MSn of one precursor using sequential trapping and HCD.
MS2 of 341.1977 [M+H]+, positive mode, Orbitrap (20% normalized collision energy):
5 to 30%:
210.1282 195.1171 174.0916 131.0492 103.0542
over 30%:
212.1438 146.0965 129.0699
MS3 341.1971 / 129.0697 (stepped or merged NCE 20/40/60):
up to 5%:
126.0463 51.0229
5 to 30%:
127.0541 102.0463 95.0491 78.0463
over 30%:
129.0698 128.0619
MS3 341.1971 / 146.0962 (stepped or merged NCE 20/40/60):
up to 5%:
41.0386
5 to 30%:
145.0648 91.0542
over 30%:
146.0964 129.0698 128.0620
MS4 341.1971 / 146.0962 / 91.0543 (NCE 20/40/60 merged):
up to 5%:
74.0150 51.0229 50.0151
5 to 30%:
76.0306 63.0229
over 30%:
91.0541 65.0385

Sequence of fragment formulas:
C19H25N4O2+, minus C9H13N3O2 gives C10H12N+, minus C3H5N gives C7H7+
From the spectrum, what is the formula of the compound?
C19H24N4O2
Write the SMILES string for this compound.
O=C(NC1CC1)C(c1ccccc1)n1cc(C2(O)CCCCC2)nn1
